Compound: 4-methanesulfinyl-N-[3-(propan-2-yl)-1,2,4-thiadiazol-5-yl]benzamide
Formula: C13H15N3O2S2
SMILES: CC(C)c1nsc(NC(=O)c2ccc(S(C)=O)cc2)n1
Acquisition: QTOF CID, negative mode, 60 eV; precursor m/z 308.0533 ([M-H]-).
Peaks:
192.000	43
160.028	16
148.994	4	C7H3NOS-
144.033	100
123.998	6	C4H2N3S-
117.022	10	C7H3NO-
101.027	4	C7H3N-
Ion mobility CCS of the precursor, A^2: 177.2
